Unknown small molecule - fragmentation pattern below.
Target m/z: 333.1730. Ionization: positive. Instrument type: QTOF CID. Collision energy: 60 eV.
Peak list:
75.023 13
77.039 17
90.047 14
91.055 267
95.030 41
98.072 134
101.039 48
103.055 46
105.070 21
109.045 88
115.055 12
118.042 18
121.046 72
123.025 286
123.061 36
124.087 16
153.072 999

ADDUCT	[M+H]+
FORMULA	C17H21FN4O2
SMILES	COC(C)(C(=O)N1CC(n2nc(C)nc2C)C1)c1ccccc1F
